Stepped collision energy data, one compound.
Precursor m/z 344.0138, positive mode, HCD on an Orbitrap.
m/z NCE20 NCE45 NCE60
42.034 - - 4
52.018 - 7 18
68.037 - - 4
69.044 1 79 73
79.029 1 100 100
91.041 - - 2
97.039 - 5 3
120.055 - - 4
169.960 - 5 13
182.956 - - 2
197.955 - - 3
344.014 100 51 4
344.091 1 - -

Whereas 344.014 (C14H11BrN5O+) is the most intense fragment under gentle conditions, 79.029 (C4H3N2+) prevails under harsh ones.
By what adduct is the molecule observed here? [M+H]+. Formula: C14H10BrN5O. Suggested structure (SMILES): O=C(Nc1cccc(Br)c1)c1ccc(-n2ccnc2)nn1.
